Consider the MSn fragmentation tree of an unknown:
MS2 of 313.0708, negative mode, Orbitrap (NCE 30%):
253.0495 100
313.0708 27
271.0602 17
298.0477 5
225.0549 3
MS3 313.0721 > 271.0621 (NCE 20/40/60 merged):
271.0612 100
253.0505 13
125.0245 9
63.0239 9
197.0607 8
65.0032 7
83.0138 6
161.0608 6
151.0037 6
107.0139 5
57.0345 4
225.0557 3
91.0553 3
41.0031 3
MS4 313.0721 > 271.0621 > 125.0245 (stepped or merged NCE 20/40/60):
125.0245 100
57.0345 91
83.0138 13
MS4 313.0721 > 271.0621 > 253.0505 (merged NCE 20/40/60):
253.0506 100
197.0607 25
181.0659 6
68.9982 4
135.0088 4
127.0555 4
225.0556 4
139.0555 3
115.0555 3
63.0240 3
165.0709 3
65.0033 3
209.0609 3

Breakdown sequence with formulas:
C17H13O6- -(C2H2O)-> C15H11O5- -(C9H6O2)-> C6H5O3-
C17H13O6- -(C2H2O)-> C15H11O5- -(H2O)-> C15H9O4-
Precursor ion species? [M-H]-
Neutral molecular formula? C17H14O6
Compound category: Flavonoids
Biosynthetic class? Shikimates and Phenylpropanoids; Flavonoids
Give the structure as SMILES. CC(=O)OC1C(=O)c2c(O)cc(O)cc2OC1c1ccccc1
